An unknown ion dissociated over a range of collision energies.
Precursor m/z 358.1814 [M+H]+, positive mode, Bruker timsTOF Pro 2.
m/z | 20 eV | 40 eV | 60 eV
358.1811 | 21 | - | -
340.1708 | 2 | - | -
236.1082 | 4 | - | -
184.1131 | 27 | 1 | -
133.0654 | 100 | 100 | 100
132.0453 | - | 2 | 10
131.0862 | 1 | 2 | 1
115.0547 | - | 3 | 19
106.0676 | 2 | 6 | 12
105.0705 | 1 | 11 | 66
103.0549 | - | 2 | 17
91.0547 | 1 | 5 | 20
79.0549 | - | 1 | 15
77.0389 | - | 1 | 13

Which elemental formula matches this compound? C24H23NO2
What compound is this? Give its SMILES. O=C(CC1OCCc2ccccc21)Nc1ccccc1Cc1ccccc1
